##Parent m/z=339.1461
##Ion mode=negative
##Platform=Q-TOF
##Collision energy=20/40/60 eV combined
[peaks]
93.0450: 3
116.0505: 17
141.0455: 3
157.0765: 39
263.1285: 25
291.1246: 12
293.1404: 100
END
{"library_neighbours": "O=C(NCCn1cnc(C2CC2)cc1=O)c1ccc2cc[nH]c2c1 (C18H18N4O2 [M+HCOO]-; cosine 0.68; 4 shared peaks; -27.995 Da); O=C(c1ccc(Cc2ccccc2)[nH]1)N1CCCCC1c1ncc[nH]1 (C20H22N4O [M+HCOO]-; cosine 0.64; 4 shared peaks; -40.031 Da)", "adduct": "[M+HCOO]-", "formula": "C17H18N4O", "fragments": "293.1404 C17H17N4O-; 263.1285 C16H15N4-; 157.0765 C10H9N2-; 141.0455 C9H5N2-; 93.0450 C5H5N2-", "neutral_losses": "CH2O2 (formic acid from the adduct) to 293.1404", "smiles": "Cc1nn(-c2ccccc2)cc1CNc1cnccc1CO"}
